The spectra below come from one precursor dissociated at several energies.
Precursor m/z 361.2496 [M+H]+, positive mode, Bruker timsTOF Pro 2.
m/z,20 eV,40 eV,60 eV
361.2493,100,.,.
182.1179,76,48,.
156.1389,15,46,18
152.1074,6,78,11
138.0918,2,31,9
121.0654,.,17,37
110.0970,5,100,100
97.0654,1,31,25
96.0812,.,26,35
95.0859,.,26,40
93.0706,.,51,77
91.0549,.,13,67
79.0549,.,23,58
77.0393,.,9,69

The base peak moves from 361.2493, C21H33N2O3+, at the lowest energy to 110.0970, C7H12N+, at the highest.
formula: C21H32N2O3
name: N-[2-(3-propoxyphenyl)ethyl]-9-oxa-2-azaspiro[5.5]undecane-2-carboxamide
smiles: CCCOc1cccc(CCNC(=O)N2CCCC3(CCOCC3)C2)c1
